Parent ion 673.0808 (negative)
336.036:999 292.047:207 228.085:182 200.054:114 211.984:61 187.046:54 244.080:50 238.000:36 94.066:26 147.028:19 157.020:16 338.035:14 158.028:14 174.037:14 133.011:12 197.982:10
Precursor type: [2M-H]-
Mass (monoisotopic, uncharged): 337.0442
What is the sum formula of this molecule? C15H15NO4S2
Functional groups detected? carboxylic acid, sulfonamide, benzene ring, pyrrolidine, thiophene
Compound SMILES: O=C(O)C1CC2CCC1N2S(=O)(=O)c1csc2ccccc12
Instrument: Bruker timsTOF Pro 2
Which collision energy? 60 eV
Collision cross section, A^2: 237.6
